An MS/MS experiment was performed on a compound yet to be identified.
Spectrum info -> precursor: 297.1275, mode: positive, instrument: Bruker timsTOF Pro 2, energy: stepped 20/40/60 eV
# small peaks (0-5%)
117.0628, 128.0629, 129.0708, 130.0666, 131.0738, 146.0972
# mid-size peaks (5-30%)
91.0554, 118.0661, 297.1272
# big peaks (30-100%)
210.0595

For [M+H]+ the neutral molecule weighs 297.1275 - 1.0073 = 296.1202.
Elemental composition C14H20N2O3S (+2.6 ppm, RDBE 6), picked from 32 formulas within 10 ppm.
Assigned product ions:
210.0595 C10H12NO2S+, loss of C4H9NO
118.0661 C8H8N+, loss of C6H13NO3S
91.0554 C7H7+, loss of C7H14N2O3S; benzyl/tropylium
Candidate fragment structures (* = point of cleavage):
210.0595 *Cc1cccc(N2CCCS2(=O)=O)c1
91.0554 *Cc1cccc(*)c1
Note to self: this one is O1CCC(NCc2cccc(N3CCCS3(=O)=O)c2)C1, C14H20N2O3S.
